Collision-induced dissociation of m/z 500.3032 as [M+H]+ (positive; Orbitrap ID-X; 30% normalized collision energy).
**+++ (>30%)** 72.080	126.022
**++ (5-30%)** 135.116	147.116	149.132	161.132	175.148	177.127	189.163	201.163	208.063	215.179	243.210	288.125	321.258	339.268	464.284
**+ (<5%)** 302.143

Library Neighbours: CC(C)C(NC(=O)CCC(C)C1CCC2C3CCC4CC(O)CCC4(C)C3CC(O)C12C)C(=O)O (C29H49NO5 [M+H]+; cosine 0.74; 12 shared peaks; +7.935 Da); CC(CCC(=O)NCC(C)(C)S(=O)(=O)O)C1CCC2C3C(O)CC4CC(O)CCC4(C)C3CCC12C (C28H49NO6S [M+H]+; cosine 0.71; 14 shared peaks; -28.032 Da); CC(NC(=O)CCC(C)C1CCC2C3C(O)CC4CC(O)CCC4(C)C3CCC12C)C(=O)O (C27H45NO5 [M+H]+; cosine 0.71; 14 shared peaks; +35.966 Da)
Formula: C26H45NO6S
Class: Steroids and steroid derivatives / Bile acids, alcohols and derivatives
Np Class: Terpenoids / Steroids
Groups: amide; alcohol; sulfonic acid; steroid-type tetracycle
Smiles: CC(CCC(=O)NCCS(=O)(=O)O)C1CCC2C3C(O)CC4CC(O)CCC4(C)C3CCC12C
Main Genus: Homo
